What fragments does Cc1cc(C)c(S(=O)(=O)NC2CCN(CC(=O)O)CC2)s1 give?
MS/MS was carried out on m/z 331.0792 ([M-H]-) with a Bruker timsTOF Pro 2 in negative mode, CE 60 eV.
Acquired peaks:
strong (>30%): 77.9660 [NO2S-] 111.0274 [C6H7S-]
medium (5-30%): 70.9966 110.0193 [C6H6S-] 189.9997 [C6H8NO2S2-]
weak (<5%): 63.9627 [O2S-] 64.9695 [HO2S-] 79.9819 [H2NO2S-] 109.0114 [C6H5S-]
CCS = 175.5
